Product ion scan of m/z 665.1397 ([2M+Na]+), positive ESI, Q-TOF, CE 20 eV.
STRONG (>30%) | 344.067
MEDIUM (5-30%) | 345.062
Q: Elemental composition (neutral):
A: C12H14F3N3O2S
Q: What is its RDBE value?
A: 6
